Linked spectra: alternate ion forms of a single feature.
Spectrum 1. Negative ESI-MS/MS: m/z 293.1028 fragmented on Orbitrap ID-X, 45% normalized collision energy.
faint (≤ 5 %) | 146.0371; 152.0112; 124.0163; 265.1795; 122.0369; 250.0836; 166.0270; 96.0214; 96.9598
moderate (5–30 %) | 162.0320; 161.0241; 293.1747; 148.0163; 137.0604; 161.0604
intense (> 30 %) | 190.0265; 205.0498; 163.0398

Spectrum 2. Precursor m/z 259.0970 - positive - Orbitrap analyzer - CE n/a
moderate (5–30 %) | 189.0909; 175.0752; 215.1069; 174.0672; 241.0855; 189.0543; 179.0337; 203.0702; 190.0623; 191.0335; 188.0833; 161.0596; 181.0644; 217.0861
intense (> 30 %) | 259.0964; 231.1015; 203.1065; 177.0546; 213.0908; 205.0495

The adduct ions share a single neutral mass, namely 294.1101 from 293.1028 as [M-H]-; 294.1109 from 259.0970 as [M+H-2H2O]+.
- Write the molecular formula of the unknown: C15H18O6
- Major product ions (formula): from the [M-H]- precursor, 205.0498 C11H9O4-; 190.0265 C10H6O4-; 163.0398 C9H7O3-; 162.0320 C9H6O3-; 161.0241 C9H5O3-
- Molecule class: Phenylpropanoids and polyketides > Isocoumarins and derivatives
- Give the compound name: 3-(2,4-dihydroxypentyl)-8-hydroxy-6-methoxyisochromen-1-one
- Elucidated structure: COc1cc(O)c2c(=O)oc(CC(O)CC(C)O)cc2c1
